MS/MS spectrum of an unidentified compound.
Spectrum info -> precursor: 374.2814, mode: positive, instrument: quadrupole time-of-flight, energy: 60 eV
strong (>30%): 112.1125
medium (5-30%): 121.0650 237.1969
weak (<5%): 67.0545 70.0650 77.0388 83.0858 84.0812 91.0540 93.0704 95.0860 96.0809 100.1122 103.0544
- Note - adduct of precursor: [M+H]+
- Which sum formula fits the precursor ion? C22H36N3O2+
- Annotate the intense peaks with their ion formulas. 237.1969 C14H25N2O+; 121.0650 C8H9O+; 112.1125 C7H14N+; 84.0812 C5H10N+
- Looking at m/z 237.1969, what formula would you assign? C14H25N2O+
- Precursor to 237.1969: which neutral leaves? C8H11NO
- What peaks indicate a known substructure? 84.0812 = tetrahydropyridinium (piperidine type)
- Best-fit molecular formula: C22H35N3O2
- Functional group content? phenol, tertiary amine, urea, benzene ring, piperidine
- Deduced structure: CC1CCCCN1CCC1CCN(C(=O)NCCc2ccc(O)cc2)CC1
